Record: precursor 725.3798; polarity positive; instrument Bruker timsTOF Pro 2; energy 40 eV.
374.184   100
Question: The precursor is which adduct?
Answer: [2M+Na]+
Question: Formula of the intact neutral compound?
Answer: C21H25N3O2
Question: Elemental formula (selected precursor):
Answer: C42H50N6NaO4+
Question: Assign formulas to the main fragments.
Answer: 374.184 C21H25N3NaO2+
